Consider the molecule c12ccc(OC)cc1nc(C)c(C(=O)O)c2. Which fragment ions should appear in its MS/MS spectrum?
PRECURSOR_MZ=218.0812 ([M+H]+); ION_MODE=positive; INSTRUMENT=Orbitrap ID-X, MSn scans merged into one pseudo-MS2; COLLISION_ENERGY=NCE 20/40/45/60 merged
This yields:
s, above 30% of base peak: 129.057 [C9H7N+]; 172.076 [C11H10NO+]; 175.063 [C10H9NO2+]; 218.081 [C12H12NO3+]. m, 5-30%: 51.023; 76.031; 77.038 [C6H5+]; 78.046; 95.049; 102.046; 103.054; 128.049 [C9H6N+]; 130.065 [C9H8N+]; 131.073 [C9H9N+]; 157.052 [C10H7NO+]; 200.070 [C12H10NO2+]; 203.058 [C11H9NO3+]. w, below 5%: 75.023; 103.042; 156.044 [C10H6NO+].
